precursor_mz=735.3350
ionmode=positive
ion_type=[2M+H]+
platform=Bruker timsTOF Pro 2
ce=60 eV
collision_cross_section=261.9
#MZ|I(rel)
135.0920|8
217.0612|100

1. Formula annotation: C19H21N5O3
2. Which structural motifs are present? amide, benzene ring, piperidine, pyrazole
3. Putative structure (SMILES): Cc1nc(COc2cccc(C(=O)N3CCCCC3c3cn[nH]c3)c2)no1
